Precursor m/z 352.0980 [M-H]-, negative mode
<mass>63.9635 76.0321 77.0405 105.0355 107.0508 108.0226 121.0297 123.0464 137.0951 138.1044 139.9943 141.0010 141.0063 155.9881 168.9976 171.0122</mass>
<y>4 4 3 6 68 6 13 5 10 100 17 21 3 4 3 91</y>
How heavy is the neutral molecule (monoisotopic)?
353.1045
Which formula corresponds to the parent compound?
C15H19N3O5S
Suggested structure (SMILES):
OC(=O)c1cc(S(=O)(=O)Nc2cc(CCCC)n[nH]2)ccc1OC
Which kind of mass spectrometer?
Bruker timsTOF Pro 2
Energy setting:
40 eV
Collision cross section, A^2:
184.5
